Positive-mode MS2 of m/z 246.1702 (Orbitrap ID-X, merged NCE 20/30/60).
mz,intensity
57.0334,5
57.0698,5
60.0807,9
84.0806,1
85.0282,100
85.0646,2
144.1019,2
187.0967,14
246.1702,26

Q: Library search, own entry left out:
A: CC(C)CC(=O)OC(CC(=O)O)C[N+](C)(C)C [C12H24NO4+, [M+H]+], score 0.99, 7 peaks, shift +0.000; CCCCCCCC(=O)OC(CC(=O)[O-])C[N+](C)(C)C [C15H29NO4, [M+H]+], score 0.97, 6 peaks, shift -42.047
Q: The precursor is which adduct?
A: [M]+
Q: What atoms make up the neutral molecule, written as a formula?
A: C12H24NO4+
Q: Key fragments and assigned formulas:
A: 187.0967 C9H15O4+; 85.0282 C4H5O2+; 60.0807 C3H10N+; 57.0698 C4H9+; 57.0334 C3H5O+
Q: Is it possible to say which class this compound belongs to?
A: Lipids and lipid-like molecules > Fatty Acyls > Fatty acid esters
Q: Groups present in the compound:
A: carboxylic acid, ester, quaternary ammonium
Q: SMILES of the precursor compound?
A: CCCCC(=O)OC(CC(=O)O)C[N+](C)(C)C
Q: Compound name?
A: Valerylcarnitine
